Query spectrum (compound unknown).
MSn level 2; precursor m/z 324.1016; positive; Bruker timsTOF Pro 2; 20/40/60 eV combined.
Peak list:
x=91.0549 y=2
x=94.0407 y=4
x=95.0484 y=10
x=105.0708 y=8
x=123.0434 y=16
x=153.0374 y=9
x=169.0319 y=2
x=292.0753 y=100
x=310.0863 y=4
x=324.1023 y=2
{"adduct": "[M+H]+", "formula": "C14H17N3O4S", "smiles": "S(=O)(=O)(Nc1cc(C(=O)OC)nn1C)c1ccc(C)c(C)c1"}
